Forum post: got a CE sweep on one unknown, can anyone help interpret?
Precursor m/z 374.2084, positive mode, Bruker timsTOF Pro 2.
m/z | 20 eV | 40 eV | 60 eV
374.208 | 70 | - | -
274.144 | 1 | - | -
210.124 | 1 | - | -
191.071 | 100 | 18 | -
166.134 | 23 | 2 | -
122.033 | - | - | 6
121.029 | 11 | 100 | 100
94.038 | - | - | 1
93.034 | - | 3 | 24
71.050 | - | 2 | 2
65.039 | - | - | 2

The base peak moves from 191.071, C11H11O3+, at the lowest energy to 121.029, C7H5O2+, at the highest.
{"adduct": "[M+H]+", "fragments": "191.071 C11H11O3+, 166.134 C9H16N3+, 121.029 C7H5O2+, 93.034 C6H5O+", "formula": "C20H27N3O4", "smiles": "N1(C2CCN(C(=O)c3ccc(OC4CCOC4)cc3)CC2)CCCNC1=O"}
